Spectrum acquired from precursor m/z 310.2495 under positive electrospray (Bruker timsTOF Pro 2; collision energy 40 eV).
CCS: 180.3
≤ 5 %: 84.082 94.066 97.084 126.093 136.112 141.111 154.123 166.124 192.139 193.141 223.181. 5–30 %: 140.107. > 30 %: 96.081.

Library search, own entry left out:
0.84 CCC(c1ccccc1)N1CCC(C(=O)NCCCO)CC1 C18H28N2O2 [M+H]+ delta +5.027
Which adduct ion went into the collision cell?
[M+H]+
Anyone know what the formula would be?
C17H31N3O2
Motif-indicating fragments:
84.082 = tetrahydropyridinium (piperidine type)
Functional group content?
amide, alcohol, tertiary amine, piperidine, pyrrolidine
Deduced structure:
C(C(=O)NC1CCCC1N1CCC(O)C1)C1CCN(C)CC1
Identified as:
N-[(1R,2S)-2-(3-hydroxypyrrolidin-1-yl)cyclopentyl]-2-(1-methylpiperidin-4-yl)acetamide
